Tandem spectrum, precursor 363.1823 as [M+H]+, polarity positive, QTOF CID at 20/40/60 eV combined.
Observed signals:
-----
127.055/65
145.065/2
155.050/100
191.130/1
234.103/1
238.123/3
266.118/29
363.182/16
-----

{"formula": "C21H22N4O2", "name": "N-(1-methyl-1H-pyrazol-3-yl)-1-(naphthalene-1-carbonyl)piperidine-3-carboxamide", "smiles": "O=C(Nc1ccn(C)n1)C1CCCN(C(=O)c2cccc3ccccc23)C1"}
